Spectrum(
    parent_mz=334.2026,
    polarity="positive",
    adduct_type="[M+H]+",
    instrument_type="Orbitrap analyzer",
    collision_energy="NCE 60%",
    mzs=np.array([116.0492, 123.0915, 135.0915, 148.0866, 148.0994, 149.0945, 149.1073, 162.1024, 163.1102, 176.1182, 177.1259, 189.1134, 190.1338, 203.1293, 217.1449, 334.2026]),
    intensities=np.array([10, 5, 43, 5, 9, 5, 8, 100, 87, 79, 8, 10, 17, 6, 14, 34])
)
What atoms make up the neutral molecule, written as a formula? C20H23N5
What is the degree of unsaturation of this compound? 12
Does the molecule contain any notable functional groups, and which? tertiary amine; aniline nitrogen; nitrile; benzene ring; piperazine; pyrimidine
Tentative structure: Cc1nc2c(c(N3CCN(Cc4ccc(C#N)cc4)CC3)n1)CCC2
Compound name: 4-[(4-{2-methyl-5H,6H,7H-cyclopenta[d]pyrimidin-4-yl}piperazin-1-yl)methyl]benzonitrile
